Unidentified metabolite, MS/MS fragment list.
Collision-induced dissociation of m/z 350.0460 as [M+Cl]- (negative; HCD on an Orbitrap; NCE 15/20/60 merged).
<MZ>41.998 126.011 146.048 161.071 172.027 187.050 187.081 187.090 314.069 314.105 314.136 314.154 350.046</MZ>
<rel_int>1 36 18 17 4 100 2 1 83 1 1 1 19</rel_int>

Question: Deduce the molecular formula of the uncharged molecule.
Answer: C16H14ClN3O2
Question: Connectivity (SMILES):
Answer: CN1C(=O)Cc2cc(NC(=O)Nc3cccc(Cl)c3)ccc21
